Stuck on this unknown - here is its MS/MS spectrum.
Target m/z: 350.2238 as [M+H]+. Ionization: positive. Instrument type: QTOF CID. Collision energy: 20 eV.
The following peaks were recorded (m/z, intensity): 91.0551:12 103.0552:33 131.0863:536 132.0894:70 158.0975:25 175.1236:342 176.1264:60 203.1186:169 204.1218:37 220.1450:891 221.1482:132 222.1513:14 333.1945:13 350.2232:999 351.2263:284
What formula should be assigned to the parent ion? C22H28N3O+. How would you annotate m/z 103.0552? C8H7+. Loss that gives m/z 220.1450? C10H10. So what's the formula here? C22H27N3O. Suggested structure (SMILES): NC1CN(CC(=O)NC2(c3ccccc3)CCC2)CC1c1ccccc1.
